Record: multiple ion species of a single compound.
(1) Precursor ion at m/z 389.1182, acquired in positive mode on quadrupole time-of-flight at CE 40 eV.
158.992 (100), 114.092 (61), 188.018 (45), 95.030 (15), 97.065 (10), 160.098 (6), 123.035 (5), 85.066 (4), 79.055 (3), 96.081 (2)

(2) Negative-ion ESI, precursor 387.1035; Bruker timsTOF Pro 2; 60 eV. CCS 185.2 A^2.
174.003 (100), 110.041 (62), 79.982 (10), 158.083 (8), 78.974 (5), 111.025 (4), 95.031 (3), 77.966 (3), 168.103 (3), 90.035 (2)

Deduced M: 388.1109 from 389.1182 as [M+H]+; 388.1108 from 387.1035 as [M-H]-.
- Candidate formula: C16H21FN2O6S
- Fragment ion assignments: from the [M-H]- precursor, 174.003 C6H5FNO2S-; 158.083 C7H12NO3-; 95.031 C6H4F-; 79.982 H2NO2S-; 78.974 HNO2S-
- Structure, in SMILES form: O=C(CCNS(=O)(=O)c1ccc(F)cc1)NC(C(=O)O)C1CCCOC1
